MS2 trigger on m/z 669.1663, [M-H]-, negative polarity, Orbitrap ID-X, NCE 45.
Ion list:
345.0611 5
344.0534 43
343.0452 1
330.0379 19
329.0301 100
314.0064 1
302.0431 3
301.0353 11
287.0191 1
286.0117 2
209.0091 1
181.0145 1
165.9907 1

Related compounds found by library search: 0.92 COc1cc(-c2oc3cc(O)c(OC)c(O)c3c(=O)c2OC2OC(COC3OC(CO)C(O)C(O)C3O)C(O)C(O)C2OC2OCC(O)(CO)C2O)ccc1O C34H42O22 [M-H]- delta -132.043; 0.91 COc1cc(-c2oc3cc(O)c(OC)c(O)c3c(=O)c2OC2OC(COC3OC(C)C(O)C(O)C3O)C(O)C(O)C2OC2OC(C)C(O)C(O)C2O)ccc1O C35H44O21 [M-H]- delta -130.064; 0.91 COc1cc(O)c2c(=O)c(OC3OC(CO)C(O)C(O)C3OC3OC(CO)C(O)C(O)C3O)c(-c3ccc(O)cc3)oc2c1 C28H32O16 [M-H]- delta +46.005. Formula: C29H34O18. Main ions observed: 344.0534 C17H12O8-; 330.0379 C16H10O8-; 329.0301 C16H9O8-. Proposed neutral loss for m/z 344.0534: C12H21O10. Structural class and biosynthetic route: Shikimates and Phenylpropanoids > Flavonoids. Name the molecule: Limocitrin 3-O-sophoroside. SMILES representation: COc1cc(-c2oc3c(OC)c(O)cc(O)c3c(=O)c2OC2OC(CO)C(O)C(O)C2OC2OC(CO)C(O)C(O)C2O)ccc1O. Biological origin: Paeonia tenuifolia.
